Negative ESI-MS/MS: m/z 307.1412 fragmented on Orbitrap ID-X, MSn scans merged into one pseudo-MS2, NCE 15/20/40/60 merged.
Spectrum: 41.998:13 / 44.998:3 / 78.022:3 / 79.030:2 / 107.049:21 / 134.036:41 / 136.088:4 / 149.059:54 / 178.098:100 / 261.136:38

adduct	[M+HCOO]-
neutral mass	262.1430
fragments	261.136 C13H17N4O2-; 178.098 C9H12N3O-; 149.059 C7H7N3O-; 136.088 C7H10N3-; 134.036 C6H4N3O-; 107.049 C5H5N3-; 41.998 CNO-
formula	C13H18N4O2
groups	amide, urea, pyridine
smiles	CCN(C(C)=O)c1ccc(NC(=O)NC2CC2)cn1
